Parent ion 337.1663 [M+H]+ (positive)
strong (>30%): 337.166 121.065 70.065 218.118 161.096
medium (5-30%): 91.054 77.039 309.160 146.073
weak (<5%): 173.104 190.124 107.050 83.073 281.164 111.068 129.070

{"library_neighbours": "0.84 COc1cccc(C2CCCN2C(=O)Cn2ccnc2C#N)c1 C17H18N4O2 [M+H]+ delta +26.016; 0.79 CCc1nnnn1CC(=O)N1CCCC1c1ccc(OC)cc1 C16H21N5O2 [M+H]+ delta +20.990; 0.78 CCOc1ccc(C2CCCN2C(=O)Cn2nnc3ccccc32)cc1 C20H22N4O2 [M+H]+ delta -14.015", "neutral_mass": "336.1586", "candidate_formulas": "C19H20N4O2 (+1.2 ppm), C19H28OS2 (+2.6 ppm), C17H19F3N4 (+8.5 ppm), C15H16N10 (+9.2 ppm); 45 CHNOPSFCl formulas within 10 ppm", "formula": "C19H20N4O2", "fragments": "218.118 C13H16NO2+, 161.096 C11H13O+, 121.065 C8H9O+, 91.054 C7H7+, 70.065 C4H8N+", "smiles": "COc1ccc(C2CCCN2C(=O)Cn2nnc3ccccc32)cc1", "instrument": "Bruker timsTOF Pro 2", "collision_energy": "stepped 20/40/60 eV", "ccs": "181.0"}
